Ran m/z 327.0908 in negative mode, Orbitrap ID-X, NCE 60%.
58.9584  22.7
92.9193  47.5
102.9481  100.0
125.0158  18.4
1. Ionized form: [M-H]-
2. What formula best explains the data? C18H17ClN2O2
3. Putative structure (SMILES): O=C(Cc1ccc(Cl)cc1)NC1CC(=O)N(c2ccccc2)C1
